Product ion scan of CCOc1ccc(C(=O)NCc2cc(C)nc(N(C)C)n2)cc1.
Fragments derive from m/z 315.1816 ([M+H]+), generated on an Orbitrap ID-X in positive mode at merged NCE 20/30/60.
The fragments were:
57.0695 (9), 111.0438 (3), 121.0282 (82), 141.1018 (5), 149.0593 (100), 166.1213 (7), 298.1546 (6), 315.1815 (74)
